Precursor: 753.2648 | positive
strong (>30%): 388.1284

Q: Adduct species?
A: [2M+Na]+
Q: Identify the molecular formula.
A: C20H19N3O4
Q: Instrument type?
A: Bruker timsTOF Pro 2
Q: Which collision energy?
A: 40 eV
Q: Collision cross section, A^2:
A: 270.1
